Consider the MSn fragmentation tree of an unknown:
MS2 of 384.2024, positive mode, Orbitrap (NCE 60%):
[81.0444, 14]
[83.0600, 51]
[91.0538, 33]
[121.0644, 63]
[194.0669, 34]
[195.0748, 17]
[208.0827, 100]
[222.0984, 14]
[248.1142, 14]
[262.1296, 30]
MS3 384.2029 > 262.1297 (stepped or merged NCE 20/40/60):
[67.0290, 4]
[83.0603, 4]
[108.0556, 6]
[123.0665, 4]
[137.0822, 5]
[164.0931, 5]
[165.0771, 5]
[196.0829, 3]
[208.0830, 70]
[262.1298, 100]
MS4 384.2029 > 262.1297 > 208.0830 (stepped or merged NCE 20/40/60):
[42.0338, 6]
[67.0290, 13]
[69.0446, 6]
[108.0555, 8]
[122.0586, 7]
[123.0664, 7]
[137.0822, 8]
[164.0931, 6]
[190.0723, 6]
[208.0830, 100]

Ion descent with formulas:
C20H26N5O3+ -(C8H10O)-> C12H16N5O2+ -(C4H6)-> C8H10N5O2+
ADDUCT: [M+H]+
FORMULA: C20H25N5O3
SMILES: c1ccc(CC2CCN(c3nc4c(c(=O)[nH]c(=O)n4C)n3C)CC2)c(OC)c1
